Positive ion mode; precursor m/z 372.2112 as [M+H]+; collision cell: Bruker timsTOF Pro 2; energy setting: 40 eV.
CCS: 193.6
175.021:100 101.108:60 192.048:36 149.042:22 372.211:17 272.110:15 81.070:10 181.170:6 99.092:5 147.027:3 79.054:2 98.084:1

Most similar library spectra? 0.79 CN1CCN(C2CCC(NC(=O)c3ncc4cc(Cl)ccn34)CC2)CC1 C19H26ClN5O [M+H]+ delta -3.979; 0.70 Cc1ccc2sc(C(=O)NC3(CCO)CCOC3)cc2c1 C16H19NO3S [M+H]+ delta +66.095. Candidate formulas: C21H29N3OS (+2.1 ppm), C13H25N9O4 (+2.6 ppm), C18H27F2N3O3 (+5.1 ppm), C12H28F2N7O2P (+7.8 ppm); 49 CHNOPSFCl formulas within 10 ppm. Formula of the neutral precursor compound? C21H29N3OS. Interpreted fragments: 272.110 C16H18NOS+, 192.048 C10H10NOS+, 181.170 C11H21N2+, 175.021 C10H7OS+, 149.042 C9H9S+, 101.108 C5H13N2+, 99.092 C5H11N2+, 81.070 C6H9+. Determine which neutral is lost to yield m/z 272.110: C5H12N2. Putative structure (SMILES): Cc1cccc2cc(C(=O)NC3CCC(N4CCN(C)CC4)CC3)sc12.
